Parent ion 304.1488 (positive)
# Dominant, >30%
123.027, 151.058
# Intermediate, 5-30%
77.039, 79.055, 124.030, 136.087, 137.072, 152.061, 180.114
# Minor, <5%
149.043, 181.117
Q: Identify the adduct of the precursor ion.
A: [M+H]+
Q: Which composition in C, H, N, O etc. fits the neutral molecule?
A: C16H21N3OS
Q: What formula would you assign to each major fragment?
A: 180.114 C9H14N3O+, 151.058 C9H11S+, 137.072 C7H9N2O+, 136.087 C7H10N3+, 123.027 C7H7S+, 79.055 C6H7+, 77.039 C6H5+
Q: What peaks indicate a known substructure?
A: 77.039 = phenyl
Q: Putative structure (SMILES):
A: CCCc1cc(C(=O)NCCSc2ccc(C)cc2)[nH]n1
Q: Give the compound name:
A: N-{2-[(4-methylphenyl)sulfanyl]ethyl}-3-propyl-1H-pyrazole-5-carboxamide
Q: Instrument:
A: Bruker timsTOF Pro 2
Q: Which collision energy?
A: stepped 20/40/60 eV
Q: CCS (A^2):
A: 176.3
